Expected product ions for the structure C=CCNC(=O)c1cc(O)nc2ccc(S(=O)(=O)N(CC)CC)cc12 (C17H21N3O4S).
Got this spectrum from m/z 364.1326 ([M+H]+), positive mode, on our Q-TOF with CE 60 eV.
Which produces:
(103.043 10)
(104.050 15)
(114.034 12)
(116.050 10)
(129.046 30)
(130.053 46)
(132.046 17)
(144.082 10)
(145.053 14)
(154.066 35)
(156.068 10)
(157.041 18)
(158.048 100)
(160.039 9)
(166.065 8)
(169.039 13)
(170.060 10)
(171.057 8)
(186.043 35)
(199.088 13)
